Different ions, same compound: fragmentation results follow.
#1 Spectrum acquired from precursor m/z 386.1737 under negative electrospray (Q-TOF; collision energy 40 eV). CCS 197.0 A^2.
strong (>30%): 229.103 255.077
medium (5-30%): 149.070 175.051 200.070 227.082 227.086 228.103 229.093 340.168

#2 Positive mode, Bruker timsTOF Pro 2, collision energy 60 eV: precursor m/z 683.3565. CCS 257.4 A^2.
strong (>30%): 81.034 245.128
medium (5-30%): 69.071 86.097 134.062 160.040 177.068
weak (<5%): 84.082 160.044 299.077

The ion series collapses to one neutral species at 341.1755 from 386.1737 as [M+HCOO]-; 341.1746 from 683.3565 as [2M+H]+.
- Formula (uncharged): C19H23N3O3
- Identify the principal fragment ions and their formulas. from the [M+HCOO]- precursor, 255.077 C14H11N2O3-, 227.082 C13H11N2O2-, 200.070 C12H10NO2-, 175.051 C9H7N2O2-, 149.070 C8H9N2O-
- Resolved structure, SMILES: CC1CC(NC(=O)NCc2cccc(C(=O)NCc3ccco3)c2)C1
